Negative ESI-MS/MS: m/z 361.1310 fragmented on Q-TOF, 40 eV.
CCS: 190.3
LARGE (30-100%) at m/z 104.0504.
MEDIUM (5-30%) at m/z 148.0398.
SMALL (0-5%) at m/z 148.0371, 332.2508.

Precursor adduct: [M-H]-. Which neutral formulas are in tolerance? C20H18N4O3 (+1.1 ppm), C15H27ClF3O2P (-1.8 ppm), C12H29Cl2N4O2P (-6.2 ppm), C13H27FO8S (-7.7 ppm), C20H23FO3S (+8.5 ppm); 95 CHNOPSFCl formulas within 10 ppm. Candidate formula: C20H18N4O3. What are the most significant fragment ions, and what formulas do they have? 148.0398 C8H6NO2-; 104.0504 C7H6N-. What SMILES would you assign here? Cc1cc(NC(=O)c2cccc3c2oc(=O)n3C)n(-c2ccccc2C)n1.
